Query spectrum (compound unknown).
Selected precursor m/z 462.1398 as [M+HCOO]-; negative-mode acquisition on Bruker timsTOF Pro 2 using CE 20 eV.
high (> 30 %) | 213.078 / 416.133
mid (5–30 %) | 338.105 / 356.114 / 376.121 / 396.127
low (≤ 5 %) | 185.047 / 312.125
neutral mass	417.1413
precursor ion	C21H19F3N5O4-
formula	C20H18F3N5O2
smiles	CCn1c(=O)c2ccccc2n2c(CNc3ccccc3OCC(F)(F)F)nnc12
